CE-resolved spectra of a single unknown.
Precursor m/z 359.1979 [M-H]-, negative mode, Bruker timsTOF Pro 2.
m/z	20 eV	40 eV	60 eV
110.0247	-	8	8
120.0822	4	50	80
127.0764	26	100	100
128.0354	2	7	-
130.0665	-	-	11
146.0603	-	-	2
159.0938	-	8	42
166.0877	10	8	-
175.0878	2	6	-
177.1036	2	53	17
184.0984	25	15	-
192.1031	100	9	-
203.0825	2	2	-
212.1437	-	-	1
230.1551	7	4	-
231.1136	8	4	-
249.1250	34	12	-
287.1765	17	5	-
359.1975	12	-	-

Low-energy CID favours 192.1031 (C11H14NO2-), whereas high-energy CID favours 127.0764 (C7H11O2-).
Q: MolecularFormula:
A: C20H28N2O4
Q: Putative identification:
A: 1-({[(2,6-dimethylphenyl)carbamoyl]methyl}carbamoyl)ethyl cyclohexanecarboxylate
Q: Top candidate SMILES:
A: Cc1cccc(C)c1NC(=O)CNC(=O)C(C)OC(=O)C1CCCCC1
